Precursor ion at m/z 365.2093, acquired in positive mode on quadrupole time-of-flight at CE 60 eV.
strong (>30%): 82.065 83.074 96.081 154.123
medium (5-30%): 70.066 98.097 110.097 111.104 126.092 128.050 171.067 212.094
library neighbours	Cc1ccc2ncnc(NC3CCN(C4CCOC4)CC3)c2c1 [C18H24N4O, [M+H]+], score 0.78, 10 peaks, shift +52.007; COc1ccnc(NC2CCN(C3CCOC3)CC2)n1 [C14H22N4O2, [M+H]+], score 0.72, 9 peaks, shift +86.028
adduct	[M+H]+
formula	C20H24N6O
precursor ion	C20H25N6O+
fragments	171.067 C9H7N4+; 154.123 C9H16NO+; 96.081 C6H10N+; 83.074 C5H9N+; 82.065 C5H8N+
smiles	c1ccc(-c2cc(NC3CCN(C4CCOC4)CC3)n3ncnc3n2)cc1
